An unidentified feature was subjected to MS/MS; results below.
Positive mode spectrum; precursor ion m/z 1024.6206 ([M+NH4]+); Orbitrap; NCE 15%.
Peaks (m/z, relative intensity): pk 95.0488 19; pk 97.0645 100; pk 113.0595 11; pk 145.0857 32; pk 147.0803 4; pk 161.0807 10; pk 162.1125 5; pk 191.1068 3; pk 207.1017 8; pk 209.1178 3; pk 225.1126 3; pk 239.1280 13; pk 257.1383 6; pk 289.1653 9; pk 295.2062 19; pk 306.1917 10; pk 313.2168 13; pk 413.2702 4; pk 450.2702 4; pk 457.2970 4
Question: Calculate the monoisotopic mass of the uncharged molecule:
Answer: 1006.5865
Question: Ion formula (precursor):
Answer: C54H90NO17+
Question: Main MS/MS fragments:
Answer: 313.2168 C21H29O2+, 289.1653 C14H25O6+, 239.1280 C13H19O4+, 161.0807 C7H13O4+, 145.0857 C7H13O3+, 113.0595 C6H9O2+, 97.0645 C6H9O+, 95.0488 C6H7O+
Question: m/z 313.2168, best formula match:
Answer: C21H29O2+
Question: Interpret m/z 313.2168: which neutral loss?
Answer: C33H61NO15
Question: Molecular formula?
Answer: C54H86O17
Question: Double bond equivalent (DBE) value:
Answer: 12
Question: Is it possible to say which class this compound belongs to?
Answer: Lipids and lipid-like molecules > Steroids and steroid derivatives > Steroidal glycosides
Question: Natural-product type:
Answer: Terpenoids > Steroids > Pregnane steroids
Question: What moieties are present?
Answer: ester, ketone, alcohol, methoxy, steroid-type tetracycle
Question: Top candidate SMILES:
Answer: CC12CCC(OC3CC(OC)C(OC4CC(OC)C(OC5CC(OC)C(OC6CC(OC)C(O)C(C)O6)C(C)O5)C(C)O4)C(C)O3)CC1=CCC1C2CC(OC(=O)C(C)=CC)C2(C)C(C(C)=O)CCC12O
Question: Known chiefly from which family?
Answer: Apocynaceae
